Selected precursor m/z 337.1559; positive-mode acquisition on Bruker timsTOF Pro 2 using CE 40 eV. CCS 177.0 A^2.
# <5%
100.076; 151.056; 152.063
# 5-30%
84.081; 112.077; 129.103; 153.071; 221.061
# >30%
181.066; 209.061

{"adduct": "[M+H]+", "formula": "C20H20N2O3", "smiles": "NC(=O)C1CCCN(C(=O)Cc2cc3c(ccc4ccccc43)o2)C1", "name": "1-(2-{naphtho[2,1-b]furan-2-yl}acetyl)piperidine-3-carboxamide"}
